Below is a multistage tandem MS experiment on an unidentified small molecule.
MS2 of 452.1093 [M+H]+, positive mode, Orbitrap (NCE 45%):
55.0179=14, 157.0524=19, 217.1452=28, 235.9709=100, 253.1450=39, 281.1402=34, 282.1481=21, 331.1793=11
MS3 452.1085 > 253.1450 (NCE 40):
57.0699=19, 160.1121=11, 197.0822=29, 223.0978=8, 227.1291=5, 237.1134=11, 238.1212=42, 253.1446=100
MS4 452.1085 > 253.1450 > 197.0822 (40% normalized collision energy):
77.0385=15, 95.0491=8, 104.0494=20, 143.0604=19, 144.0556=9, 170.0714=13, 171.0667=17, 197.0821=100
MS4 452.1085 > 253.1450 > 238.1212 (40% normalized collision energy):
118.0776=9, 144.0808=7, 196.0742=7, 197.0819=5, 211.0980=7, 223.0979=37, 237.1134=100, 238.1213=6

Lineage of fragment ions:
C22H23BrN5O+ -(C7H6BrNO)-> C15H17N4+ -(C4H8)-> C11H9N4+
C22H23BrN5O+ -(C7H6BrNO)-> C15H17N4+ -(CH3)-> C14H14N4+
formula	C22H22BrN5O
name	5-{[(4-BROMOPHENYL)AMINO]METHYL}-2-(4-TERT-BUTYLPHENYL)-4H,7H-[1,2,4]TRIAZOLO[1,5-A]PYRIMIDIN-7-ONE
smiles	CC(C)(C)c1ccc(-c2nc3nc(CNc4ccc(Br)cc4)cc(=O)n3[nH]2)cc1
